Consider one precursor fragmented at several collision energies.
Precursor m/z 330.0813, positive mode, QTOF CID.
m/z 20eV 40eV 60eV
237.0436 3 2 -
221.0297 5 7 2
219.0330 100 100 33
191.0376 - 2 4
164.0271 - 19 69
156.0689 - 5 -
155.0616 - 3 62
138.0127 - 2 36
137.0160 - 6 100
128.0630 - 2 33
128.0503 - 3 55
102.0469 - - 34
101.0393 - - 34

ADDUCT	[M+H]+
FRAGMENTS	219.0330 C11H8ClN2O+
FORMULA	C17H13ClFN3O
SMILES	Cc1c(C(=O)Nc2ccccc2F)n[nH]c1-c1ccc(Cl)cc1
